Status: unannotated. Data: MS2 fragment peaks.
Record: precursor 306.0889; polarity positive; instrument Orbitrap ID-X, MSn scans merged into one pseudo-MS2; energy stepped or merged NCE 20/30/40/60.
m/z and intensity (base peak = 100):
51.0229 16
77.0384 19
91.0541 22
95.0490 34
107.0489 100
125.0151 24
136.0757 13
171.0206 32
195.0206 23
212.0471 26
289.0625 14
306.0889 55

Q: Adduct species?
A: [M+H]+
Q: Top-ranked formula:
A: C16H16ClNO3
Q: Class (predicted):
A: Organoheterocyclic compounds / Benzazepines
Q: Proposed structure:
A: c1cc(O)ccc1C1CNCCc2c1cc(O)c(O)c2Cl
Q: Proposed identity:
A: fenoldopam
